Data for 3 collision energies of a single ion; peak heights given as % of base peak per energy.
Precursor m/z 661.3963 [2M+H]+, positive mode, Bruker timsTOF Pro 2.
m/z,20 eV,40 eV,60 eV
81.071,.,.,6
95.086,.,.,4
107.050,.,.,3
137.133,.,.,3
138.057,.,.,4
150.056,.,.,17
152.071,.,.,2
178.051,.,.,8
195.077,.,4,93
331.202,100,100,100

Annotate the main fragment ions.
331.202 C19H27N2O3+; 195.077 C9H11N2O3+; 150.056 C8H8NO2+
Anyone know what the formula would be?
C19H26N2O3
Molecular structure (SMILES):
NC(=O)COc1ccc(C(=O)NC2CCC3CCCCC3C2)cc1
